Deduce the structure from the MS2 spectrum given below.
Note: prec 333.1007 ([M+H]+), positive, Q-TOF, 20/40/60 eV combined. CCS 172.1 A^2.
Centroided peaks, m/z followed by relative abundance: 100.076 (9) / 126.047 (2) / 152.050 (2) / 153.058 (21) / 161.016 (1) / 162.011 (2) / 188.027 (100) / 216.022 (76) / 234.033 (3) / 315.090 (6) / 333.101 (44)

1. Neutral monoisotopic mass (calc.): 332.0928
2. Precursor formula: C17H18ClN2O3+
3. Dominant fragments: 315.090 C17H16ClN2O2+, 216.022 C12H7ClNO+, 188.027 C11H7ClN+, 153.058 C11H7N+, 100.076 C5H10NO+
4. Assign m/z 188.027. C11H7ClN+
5. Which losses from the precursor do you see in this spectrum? H2O (water) to 315.090
6. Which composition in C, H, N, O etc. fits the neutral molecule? C17H17ClN2O3
7. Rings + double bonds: 10
8. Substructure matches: amide; alcohol; benzene ring; pyridine; pyrrolidine; aryl chloride
9. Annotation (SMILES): O=C(c1cc(-c2ccccn2)ccc1Cl)N1CC(O)CC1CO
10. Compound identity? (3S,5S)-1-[2-chloro-5-(pyridin-2-yl)benzoyl]-5-(hydroxymethyl)pyrrolidin-3-ol
